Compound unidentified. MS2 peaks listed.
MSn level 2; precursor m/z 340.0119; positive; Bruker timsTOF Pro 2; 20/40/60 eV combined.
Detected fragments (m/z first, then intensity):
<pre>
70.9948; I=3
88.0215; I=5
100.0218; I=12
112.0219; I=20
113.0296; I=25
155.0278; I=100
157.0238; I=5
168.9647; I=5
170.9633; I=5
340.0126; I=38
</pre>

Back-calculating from [M+H]+, 340.0119 - 1.0073 yields a neutral mass of 339.0046 Da.
The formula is C13H14BrN3OS (+1.6 ppm, RDBE 8).
Diagnostic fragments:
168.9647 C7H6Br+, loss of C6H9N3OS
155.0278 C6H7N2OS+, loss of C7H8BrN
113.0296 C5H7NS+, loss of C8H8BrN2O
112.0219 C5H6NS+, loss of C8H9BrN2O
100.0218 C4H6NS+, loss of C9H9BrN2O
Portions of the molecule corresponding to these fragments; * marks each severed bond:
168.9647 *Cc1ccc(Br)cc1
155.0278 *C(=O)NCc1cnc(C)s1
113.0296 *Cc1cnc(C)s1
112.0219 *Cc1cnc(C)s1
The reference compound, Cc1ncc(CNC(=O)NCc2ccc(Br)cc2)s1, has the formula C13H14BrN3OS.
